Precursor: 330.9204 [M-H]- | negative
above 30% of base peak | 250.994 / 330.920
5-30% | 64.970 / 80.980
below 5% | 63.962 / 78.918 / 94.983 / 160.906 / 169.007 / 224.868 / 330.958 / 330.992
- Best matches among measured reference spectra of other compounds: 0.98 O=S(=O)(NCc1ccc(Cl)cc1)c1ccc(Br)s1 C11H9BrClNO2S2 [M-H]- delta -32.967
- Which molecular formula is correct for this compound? C10H9BrN2O2S2
- Can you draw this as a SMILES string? O=S(=O)(NCc1cccnc1)c1ccc(Br)s1
- Instrument: Orbitrap ID-X
- CE: NCE 20
